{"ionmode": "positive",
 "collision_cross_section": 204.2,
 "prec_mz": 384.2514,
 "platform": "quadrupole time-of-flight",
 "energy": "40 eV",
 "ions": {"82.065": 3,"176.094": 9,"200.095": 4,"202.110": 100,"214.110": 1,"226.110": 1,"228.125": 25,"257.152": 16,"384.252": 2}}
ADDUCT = [M+H]+
NEUTRAL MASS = 383.2434
CANDIDATE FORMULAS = C17H38FN3OS2 (+0.2 ppm), C17H38NO6P (+1.2 ppm), C19H33F4NO2 (-1.6 ppm), C20H29N7O (+2.0 ppm), C20H37N3S2 (+3.2 ppm); 35 CHNOPSFCl formulas within 10 ppm
FORMULA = C20H29N7O
SMILES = Cc1ccn(-c2ccc(N3CCN(CC(=O)NC4CCCCC4)CC3)nn2)n1
